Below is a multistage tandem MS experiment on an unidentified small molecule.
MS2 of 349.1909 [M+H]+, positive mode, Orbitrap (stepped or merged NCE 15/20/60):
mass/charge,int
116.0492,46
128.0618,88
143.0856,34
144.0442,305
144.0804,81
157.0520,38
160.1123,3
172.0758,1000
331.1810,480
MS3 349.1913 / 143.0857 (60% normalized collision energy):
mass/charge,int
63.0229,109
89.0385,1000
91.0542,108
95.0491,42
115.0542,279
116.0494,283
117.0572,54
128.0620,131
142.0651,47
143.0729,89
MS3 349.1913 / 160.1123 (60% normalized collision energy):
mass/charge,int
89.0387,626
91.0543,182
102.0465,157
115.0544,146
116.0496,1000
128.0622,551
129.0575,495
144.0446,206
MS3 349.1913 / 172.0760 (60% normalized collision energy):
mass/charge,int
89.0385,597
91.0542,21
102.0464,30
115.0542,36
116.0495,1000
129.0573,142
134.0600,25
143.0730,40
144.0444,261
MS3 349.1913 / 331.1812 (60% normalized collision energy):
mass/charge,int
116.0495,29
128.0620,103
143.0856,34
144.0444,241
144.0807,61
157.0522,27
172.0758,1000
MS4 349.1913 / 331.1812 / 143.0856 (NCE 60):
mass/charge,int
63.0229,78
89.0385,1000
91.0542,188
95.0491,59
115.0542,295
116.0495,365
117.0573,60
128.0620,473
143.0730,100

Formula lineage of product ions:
C22H25N2O2+, minus C11H14N2O2 gives C11H11+
C22H25N2O2+, minus C11H11NO2 gives C11H14N+
C22H25N2O2+, minus C11H15NO gives C11H10NO+
C22H25N2O2+, minus H2O gives C22H23N2O+, minus C11H12N2O gives C11H11+
Empirical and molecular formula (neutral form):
C22H24N2O2
Proposed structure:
CCn1cc(C(=O)NCC2(C(O)c3ccccc3)CC2)c2ccccc21
